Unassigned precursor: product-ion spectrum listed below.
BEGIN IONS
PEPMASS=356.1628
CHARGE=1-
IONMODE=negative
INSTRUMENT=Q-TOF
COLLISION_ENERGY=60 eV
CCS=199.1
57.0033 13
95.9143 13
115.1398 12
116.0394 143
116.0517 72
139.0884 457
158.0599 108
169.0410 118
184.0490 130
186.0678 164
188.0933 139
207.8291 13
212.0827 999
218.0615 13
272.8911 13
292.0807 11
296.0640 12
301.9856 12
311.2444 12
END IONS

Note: [M-H]- assumed; M = 356.1628 + 1.0073 = 357.1701 Da.
Against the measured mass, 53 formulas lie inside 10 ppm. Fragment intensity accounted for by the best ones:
C16H24FN3O5 +0.2 ppm, 90%
C12H23N9O2S +1.5 ppm, 92%
C19H23N3O4 +3.4 ppm, 96%
C17H25F2N3OS +4.0 ppm, 91%
C13H24N7O3P +6.3 ppm, 96%
Fragment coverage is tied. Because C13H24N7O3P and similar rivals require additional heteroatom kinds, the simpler C19H23N3O4 is chosen (+3.4 ppm; RDBE 10).
Annotated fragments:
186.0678 C10H8N3O-, loss of C9H14O3
169.0410 C10H5N2O-, loss of C9H17NO3
139.0884 C7H11N2O-, loss of C12H11NO3
116.0517 C8H6N-, loss of C11H16N2O4
116.0394 C7H4N2-, loss of C12H18NO4
Assign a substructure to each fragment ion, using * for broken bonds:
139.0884 *c1noc(CC(C)(C)C)n1
Hence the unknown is CC(C)(C)Cc1nc(-c2cccc(C(=O)N3CCCC3C(=O)O)c2)no1, corresponding to C19H23N3O4.
